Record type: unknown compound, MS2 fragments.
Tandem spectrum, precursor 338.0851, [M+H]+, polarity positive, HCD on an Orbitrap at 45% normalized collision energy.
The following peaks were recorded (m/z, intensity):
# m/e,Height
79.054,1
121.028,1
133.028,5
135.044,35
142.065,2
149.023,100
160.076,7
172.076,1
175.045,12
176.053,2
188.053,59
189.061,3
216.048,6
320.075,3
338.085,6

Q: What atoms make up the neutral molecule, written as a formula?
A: C19H15NO3S
Q: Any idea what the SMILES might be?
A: Cc1cc(SCC(=O)c2ccc3c(c2)OCO3)nc2ccccc12
